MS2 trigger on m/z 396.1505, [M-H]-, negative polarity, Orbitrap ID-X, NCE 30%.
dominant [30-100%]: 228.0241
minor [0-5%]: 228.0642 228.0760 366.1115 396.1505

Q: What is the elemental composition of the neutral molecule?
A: C17H21F6N3O
Q: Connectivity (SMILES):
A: CN(C)C1CCCCC1NC(=O)Nc1cc(C(F)(F)F)cc(C(F)(F)F)c1
